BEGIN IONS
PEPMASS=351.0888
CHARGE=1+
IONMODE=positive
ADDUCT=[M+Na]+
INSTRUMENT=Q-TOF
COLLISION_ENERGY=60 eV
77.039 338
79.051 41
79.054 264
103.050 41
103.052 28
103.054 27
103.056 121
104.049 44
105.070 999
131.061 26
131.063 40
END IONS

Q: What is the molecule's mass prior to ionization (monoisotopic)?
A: 328.0994
Q: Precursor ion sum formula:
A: C16H16N4NaO2S+
Q: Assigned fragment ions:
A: 105.070 C8H9+, 79.054 C6H7+, 77.039 C6H5+
Q: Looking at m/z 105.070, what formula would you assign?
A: C8H9+
Q: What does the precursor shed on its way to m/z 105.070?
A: C8H7N4NaO2S
Q: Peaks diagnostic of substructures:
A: 77.039 = phenyl
Q: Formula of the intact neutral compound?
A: C16H16N4O2S
Q: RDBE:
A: 11
Q: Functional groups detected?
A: benzene ring
Q: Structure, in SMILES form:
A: Cc1ccc(CS(=O)(=O)Cc2nnnn2-c2ccccc2)cc1
